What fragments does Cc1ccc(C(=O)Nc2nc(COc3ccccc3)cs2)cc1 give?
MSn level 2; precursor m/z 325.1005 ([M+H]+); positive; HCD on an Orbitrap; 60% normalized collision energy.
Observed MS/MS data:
91.0543;9, 109.0650;7, 119.0494;100
